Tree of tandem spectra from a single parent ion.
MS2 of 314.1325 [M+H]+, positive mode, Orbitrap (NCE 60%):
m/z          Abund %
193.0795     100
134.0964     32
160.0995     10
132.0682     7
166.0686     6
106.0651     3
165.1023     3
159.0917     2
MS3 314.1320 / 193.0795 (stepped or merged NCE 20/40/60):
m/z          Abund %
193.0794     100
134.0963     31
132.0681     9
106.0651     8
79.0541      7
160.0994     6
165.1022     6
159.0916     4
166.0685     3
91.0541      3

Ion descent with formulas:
C17H20N3OS+, minus C7H7NO gives C10H13N2S+
Determine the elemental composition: C17H19N3OS. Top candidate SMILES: Cc1nc(SCC(=O)Nc2ccccc2)nc2c1CCCC2.
